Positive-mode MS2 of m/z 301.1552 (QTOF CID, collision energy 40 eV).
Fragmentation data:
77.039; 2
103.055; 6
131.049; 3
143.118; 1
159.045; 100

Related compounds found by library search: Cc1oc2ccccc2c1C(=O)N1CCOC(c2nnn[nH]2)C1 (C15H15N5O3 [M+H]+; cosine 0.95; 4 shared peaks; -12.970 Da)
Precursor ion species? [M+H]+
Neutral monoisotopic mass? 300.1474
Top-ranked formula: C17H20N2O3
Fragment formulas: 159.045 C10H7O2+, 131.049 C9H7O+, 103.055 C8H7+
Double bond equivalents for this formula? 9
Functional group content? amide, tertiary amine, benzene ring, morpholine, pyrrolidine, furan
Annotated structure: Cc1oc2ccccc2c1C(=O)N1CC2OCCN(C)C2C1
Name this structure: (4aS,7aR)-4-methyl-6-(2-methyl-1-benzofuran-3-carbonyl)-octahydropyrrolo[3,4-b][1,4]oxazine
